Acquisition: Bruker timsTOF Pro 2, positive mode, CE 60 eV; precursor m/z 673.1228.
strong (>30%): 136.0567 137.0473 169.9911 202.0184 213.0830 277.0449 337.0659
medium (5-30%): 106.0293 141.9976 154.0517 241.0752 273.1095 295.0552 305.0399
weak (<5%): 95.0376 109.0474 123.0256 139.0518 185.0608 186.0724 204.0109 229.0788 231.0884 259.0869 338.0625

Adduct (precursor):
[2M+H]+
Exact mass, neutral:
336.0580
Neutral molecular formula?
C15H13FN2O4S
Structure, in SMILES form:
COC(=O)c1ccc(S(=O)(=O)N2CCc3c(F)cccc32)cn1
